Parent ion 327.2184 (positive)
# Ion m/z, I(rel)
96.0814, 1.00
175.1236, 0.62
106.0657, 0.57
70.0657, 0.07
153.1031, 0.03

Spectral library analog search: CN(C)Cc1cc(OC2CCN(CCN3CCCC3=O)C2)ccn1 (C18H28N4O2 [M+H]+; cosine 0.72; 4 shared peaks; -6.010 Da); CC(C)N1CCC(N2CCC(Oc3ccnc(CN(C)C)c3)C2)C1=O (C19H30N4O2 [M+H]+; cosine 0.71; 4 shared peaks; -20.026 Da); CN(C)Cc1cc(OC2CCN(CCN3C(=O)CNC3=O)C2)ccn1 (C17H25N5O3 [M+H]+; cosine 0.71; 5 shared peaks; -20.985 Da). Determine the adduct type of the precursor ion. [M+H]+. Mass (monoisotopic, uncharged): 326.2107. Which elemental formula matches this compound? C19H26N4O. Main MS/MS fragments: 175.1236 C11H15N2+; 106.0657 C7H8N+; 96.0814 C6H10N+. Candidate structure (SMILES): CC(c1ccccn1)N1CCC(Oc2ccnc(CN(C)C)c2)C1. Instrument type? Bruker timsTOF Pro 2. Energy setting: 40 eV. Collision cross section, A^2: 179.1.
